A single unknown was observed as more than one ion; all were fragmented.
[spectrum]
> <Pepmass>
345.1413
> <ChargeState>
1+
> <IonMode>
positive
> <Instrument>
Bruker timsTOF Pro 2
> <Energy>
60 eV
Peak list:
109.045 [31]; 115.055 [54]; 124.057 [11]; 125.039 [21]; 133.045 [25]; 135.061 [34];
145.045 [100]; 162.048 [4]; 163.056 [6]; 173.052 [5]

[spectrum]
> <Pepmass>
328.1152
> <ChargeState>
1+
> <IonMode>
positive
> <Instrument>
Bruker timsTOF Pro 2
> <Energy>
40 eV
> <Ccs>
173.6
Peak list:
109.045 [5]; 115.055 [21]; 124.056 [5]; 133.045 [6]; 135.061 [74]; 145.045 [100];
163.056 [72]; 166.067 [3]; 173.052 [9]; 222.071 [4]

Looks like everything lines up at 344.1340 from 345.1413 as [M+H]+; 344.1345 from 328.1152 as [M+H-NH3]+ neutral.
formula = C19H18F2N2O2
fragments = from the [M+H-NH3]+ precursor, 145.045 C10H6F+; 135.061 C9H8F+; 133.045 C9H6F+; 115.055 C9H7+; 109.045 C7H6F+
smiles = NC(=O)CCN(C(=O)C1CC1c1ccc(F)cc1)c1ccc(F)cc1
